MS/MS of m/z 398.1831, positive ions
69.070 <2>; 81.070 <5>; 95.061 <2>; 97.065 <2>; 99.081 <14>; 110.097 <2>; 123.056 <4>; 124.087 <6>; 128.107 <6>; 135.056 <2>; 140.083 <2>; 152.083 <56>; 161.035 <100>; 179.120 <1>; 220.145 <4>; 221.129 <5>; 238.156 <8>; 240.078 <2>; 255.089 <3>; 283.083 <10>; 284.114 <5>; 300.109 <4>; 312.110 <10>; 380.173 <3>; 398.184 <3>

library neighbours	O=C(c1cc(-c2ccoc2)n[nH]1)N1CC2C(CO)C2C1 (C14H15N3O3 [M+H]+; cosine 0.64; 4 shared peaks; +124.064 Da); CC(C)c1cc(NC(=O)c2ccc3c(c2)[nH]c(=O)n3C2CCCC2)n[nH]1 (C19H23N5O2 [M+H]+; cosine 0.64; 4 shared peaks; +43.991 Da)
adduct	[M+H]+
neutral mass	397.1750
candidate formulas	C14H29Cl2N7O2 (-0.4 ppm), C17H30ClF2N3OS (-2.0 ppm), C20H23N5O4 (+2.1 ppm), C16H27F3N3O3P (+4.1 ppm), C10H24ClF4N9O (+7.5 ppm); 88 CHNOPSFCl formulas within 10 ppm
formula	C20H23N5O4
fragments	312.110 C15H14N5O3+, 283.083 C14H11N4O3+, 161.035 C8H5N2O2+, 152.083 C7H10N3O+, 99.081 C6H11O+
smiles	O=C1CCC(c2noc(-c3cccc4[nH]c(=O)[nH]c34)n2)CN1CC1CCOCC1
name	4-(3-{1-[(oxan-4-yl)methyl]-6-oxopiperidin-3-yl}-1,2,4-oxadiazol-5-yl)-2,3-dihydro-1H-1,3-benzodiazol-2-one
instrument	Bruker timsTOF Pro 2
collision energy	40 eV
ccs	188.4
